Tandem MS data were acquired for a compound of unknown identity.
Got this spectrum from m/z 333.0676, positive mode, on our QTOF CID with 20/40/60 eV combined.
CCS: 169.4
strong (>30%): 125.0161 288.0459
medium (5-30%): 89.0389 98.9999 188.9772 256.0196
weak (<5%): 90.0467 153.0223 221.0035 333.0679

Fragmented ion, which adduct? [M+H]+. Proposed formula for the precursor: C13H18ClN2O4S+. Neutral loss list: CH3NO (formamide (or NH3 + CO)) to 288.0459. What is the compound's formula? C13H17ClN2O4S. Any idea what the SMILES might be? COC1CC(C(N)=O)N(S(=O)(=O)c2cc(Cl)ccc2C)C1. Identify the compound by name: (2S,4S)-1-(5-chloro-2-methylbenzenesulfonyl)-4-methoxypyrrolidine-2-carboxamide.
